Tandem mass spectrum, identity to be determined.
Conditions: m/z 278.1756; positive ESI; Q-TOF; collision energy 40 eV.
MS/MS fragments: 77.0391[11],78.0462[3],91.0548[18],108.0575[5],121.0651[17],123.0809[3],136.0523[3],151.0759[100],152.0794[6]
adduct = [M+H]+
neutral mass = 277.1678
precursor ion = C16H24NO3+
fragments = 151.0759 C9H11O2+; 136.0523 C8H8O2+; 121.0651 C8H9O+; 108.0575 C7H8O+; 91.0548 C7H7+; 77.0391 C6H5+
diagnostic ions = 91.0548 = benzyl/tropylium, 77.0391 = phenyl
formula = C16H23NO3
rdbe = 6
groups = alcohol; methoxy; tertiary amine; benzene ring; pyrrolidine
smiles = C1CC(O)(C2CC2)CN1Cc1cc(OC)cc(OC)c1
name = 3-cyclopropyl-1-[(3,5-dimethoxyphenyl)methyl]pyrrolidin-3-ol
